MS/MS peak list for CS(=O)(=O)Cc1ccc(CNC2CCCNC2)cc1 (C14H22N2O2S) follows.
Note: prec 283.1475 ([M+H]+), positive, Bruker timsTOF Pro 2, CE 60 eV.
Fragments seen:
| m/z | rel. int. |
|---|---|
| 65.037 | 22 |
| 67.055 | 26 |
| 77.039 | 53 |
| 78.046 | 119 |
| 84.081 | 999 |
| 91.056 | 33 |
| 103.055 | 108 |
| 104.063 | 353 |
Ion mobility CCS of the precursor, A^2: 158.1
